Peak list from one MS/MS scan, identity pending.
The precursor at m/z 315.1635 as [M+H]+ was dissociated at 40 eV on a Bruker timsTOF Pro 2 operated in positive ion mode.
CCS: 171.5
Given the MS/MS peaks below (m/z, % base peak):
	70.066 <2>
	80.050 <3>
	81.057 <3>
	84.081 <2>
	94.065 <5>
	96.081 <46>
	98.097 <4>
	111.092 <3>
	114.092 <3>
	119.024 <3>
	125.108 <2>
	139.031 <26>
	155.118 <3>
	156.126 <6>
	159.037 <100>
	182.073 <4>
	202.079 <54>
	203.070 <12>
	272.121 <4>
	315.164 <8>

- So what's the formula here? C14H20F2N4O2
- What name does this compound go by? 1-(2,2-difluoroethyl)-5-{6-methyl-octahydro-2H-pyrido[4,3-b][1,4]oxazine-4-carbonyl}-1H-pyrazole
- Putative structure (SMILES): CN1CCC2OCCN(C(=O)c3ccnn3CC(F)F)C2C1
